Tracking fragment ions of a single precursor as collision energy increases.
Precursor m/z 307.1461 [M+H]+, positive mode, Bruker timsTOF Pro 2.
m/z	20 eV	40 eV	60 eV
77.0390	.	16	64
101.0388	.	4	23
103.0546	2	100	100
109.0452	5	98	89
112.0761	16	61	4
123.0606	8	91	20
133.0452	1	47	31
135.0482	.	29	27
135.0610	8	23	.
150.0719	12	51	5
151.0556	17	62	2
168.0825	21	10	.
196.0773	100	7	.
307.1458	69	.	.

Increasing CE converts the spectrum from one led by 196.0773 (C10H11FNO2+) to one led by 103.0546 (C8H7+).
fragments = 196.0773 C10H11FNO2+, 168.0825 C9H11FNO+, 151.0556 C9H8FO+, 150.0719 C9H9FN+, 135.0610 C9H8F+, 135.0482 C8H6FN+, 133.0452 C9H6F+, 123.0606 C8H8F+
formula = C16H19FN2O3
smiles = N(C(=O)C1CC(C)CC(=O)N1)C1(c2ccccc2F)COC1
